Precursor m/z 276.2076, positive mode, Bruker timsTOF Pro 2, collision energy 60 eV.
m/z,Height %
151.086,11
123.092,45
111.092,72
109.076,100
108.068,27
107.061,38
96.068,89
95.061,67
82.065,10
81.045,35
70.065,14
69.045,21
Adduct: [M+H]+
Neutral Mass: 275.1998
Formula: C16H25N3O
Rdbe: 6
Groups: amide, imidazole
Smiles: CC(C)c1nccn1CC(=O)N(C1CCCC1)C1CC1
